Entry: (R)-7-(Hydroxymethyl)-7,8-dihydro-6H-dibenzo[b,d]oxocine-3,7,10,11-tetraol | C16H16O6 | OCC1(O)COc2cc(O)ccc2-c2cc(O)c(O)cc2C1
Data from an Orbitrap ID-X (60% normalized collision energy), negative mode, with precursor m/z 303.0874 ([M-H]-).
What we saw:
strong (over 30%): 109.029 [C6H5O2-]; 159.045 [C10H7O2-]; 211.039 [C13H7O3-]; 212.047 [C13H8O3-]; 213.055 [C13H9O3-]; 214.027 [C12H6O4-]; 215.034 [C12H7O4-]; 216.042 [C12H8O4-]; 228.042 [C13H8O4-]; 229.050 [C13H9O4-]
medium (5 to 30%): 172.052 [C11H8O2-]; 173.060 [C11H9O2-]; 183.045 [C12H7O2-]; 185.060 [C12H9O2-]; 199.039 [C12H7O3-]; 231.066 [C13H11O4-]
